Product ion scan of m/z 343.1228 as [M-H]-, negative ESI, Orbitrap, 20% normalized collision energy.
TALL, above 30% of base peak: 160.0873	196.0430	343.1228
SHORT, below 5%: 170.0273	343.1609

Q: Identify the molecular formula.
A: C17H20N4O2S
Q: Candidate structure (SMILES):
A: Cc1cccc(S(=O)(=O)NCCCc2cnc3cc(C)nn3c2)c1
